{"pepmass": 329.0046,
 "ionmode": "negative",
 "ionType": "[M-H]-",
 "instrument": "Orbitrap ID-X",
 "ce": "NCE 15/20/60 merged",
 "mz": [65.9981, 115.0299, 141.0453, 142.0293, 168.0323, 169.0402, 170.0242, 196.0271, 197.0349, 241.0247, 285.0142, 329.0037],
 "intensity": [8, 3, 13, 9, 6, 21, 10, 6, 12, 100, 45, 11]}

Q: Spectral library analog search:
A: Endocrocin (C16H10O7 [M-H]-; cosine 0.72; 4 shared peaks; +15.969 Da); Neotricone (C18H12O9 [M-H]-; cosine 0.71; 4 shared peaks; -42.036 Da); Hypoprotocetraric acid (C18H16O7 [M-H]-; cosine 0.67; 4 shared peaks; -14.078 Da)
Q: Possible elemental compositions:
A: C15H4F6O2 (+1.0 ppm), C14H6N2O8 (-1.6 ppm), C18H4ClFN4 (+3.1 ppm), C11H6F3N4O3P (-3.3 ppm), C18H3F5O (+4.5 ppm); 58 CHNOPSFCl formulas within 5 ppm
Q: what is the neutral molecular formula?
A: C14H6N2O8
Q: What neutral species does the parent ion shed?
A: CO2 (carbon dioxide) to 285.0142
Q: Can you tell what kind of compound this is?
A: Organoheterocyclic compounds > Quinolines and derivatives > Pyrroloquinolines
Q: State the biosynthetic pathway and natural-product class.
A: Alkaloids > Nicotinic acid alkaloids
Q: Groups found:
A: carboxylic acid, ketone, pyridine
Q: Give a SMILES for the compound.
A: O=C(O)c1cc(C(=O)O)c2c(n1)C(=O)C(=O)c1cc(C(=O)O)[nH]c1-2
Q: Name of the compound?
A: pyrroloquinoline quinone
Q: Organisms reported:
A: Theonella swinhoei
